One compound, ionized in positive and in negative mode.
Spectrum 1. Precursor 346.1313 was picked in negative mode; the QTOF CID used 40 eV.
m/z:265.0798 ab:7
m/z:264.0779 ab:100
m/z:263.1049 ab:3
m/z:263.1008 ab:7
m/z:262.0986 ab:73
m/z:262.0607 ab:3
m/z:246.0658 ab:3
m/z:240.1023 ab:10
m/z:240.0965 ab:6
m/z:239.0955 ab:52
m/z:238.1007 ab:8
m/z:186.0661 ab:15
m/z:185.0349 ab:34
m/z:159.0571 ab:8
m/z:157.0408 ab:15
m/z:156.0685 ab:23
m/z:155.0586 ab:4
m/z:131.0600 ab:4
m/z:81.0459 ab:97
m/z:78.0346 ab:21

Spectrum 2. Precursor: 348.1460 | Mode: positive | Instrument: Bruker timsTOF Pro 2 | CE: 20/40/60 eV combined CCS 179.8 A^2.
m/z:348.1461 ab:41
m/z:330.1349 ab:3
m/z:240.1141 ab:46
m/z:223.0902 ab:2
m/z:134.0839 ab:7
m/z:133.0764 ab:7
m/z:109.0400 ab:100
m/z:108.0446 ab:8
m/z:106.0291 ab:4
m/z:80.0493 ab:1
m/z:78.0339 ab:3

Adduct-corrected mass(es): 347.1386 from 346.1313 as [M-H]-; 347.1387 from 348.1460 as [M+H]+.
formula	C19H17N5O2
fragments	from the [M-H]- precursor, 264.0779 C15H10N3O2-, 186.0661 C10H8N3O-, 185.0349 C10H5N2O2-, 81.0459 C4H5N2-, 78.0346 C5H4N-
smiles	Cc1cc(C(=O)Nc2ccc3c(c2)CCN3C(=O)c2cccnc2)[nH]n1
name	3-methyl-N-[1-(pyridine-3-carbonyl)-2,3-dihydro-1H-indol-5-yl]-1H-pyrazole-5-carboxamide
